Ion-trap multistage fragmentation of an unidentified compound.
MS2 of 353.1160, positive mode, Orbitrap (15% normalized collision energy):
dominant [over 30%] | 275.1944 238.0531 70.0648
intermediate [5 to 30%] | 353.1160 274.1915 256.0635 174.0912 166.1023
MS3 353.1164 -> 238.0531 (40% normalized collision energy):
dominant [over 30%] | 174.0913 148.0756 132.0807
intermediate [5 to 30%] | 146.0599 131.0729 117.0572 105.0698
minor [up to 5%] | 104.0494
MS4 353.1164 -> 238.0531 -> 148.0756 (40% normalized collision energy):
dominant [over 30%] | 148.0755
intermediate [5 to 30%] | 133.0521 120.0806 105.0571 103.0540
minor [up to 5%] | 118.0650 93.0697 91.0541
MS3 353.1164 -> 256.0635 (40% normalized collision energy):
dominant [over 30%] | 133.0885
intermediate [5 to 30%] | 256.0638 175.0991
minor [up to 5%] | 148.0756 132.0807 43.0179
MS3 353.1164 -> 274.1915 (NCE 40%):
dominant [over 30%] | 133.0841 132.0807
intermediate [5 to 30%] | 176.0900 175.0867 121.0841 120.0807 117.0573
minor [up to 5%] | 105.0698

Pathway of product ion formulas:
C16H21N2O5S+ -(C5H9NO2)-> C11H12NO3S+ -(C2H2O2S)-> C9H10NO+
C16H21N2O5S+ -(C5H7NO)-> C11H14NO4S+
What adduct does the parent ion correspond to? [M+H]+
Which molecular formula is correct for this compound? C16H20N2O5S
Translate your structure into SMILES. C=CCN(CC(=O)O)S(=O)(=O)c1ccc2c(c1)CCCN2C(C)=O
